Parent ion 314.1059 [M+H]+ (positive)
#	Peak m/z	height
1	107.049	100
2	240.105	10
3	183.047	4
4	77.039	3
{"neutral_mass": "313.0984", "formula": "C14H19NO5S", "smiles": "O=S(=O)(CC)c1ccc(CNC(=O)C(C)(C)C(=O)O)cc1", "instrument": "Bruker timsTOF Pro 2", "collision_energy": "40 eV", "ccs": "181.4"}
